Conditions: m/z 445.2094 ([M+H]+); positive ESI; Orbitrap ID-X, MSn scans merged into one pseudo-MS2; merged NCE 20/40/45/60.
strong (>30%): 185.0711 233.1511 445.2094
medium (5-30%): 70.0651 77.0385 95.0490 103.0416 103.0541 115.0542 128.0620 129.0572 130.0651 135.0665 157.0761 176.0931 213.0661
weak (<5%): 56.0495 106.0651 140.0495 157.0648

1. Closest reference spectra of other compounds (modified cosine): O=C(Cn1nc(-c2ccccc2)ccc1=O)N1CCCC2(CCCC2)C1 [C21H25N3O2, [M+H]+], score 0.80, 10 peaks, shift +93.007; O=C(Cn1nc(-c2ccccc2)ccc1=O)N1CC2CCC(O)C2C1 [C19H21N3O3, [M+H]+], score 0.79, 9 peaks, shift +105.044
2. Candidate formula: C23H24N8O2
3. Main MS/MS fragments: 233.1511 C11H17N6+, 213.0661 C12H9N2O2+, 185.0711 C11H9N2O+, 157.0761 C10H9N2+, 95.0490 C6H7O+
4. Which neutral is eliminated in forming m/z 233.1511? C12H8N2O2
5. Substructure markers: 77.0385 = phenyl
6. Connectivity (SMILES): Cc1nnc2ccc(N3CCCN(C(=O)Cn4nc(-c5ccccc5)ccc4=O)CC3)nn12
